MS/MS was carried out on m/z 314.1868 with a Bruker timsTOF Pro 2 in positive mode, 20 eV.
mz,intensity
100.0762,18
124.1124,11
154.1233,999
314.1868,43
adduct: [M+H]+
candidate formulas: C18H23N3O2 (+1.6 ppm), C10H27N5O4S (+3.7 ppm), C11H28FN5S2 (+8.0 ppm); 26 CHNOPSFCl formulas within 10 ppm
formula: C18H23N3O2
precursor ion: C18H24N3O2+
fragments: 154.1233 C9H16NO+
smiles: c1ccc(-c2noc(CCN3CCOCC3CC3CC3)n2)cc1
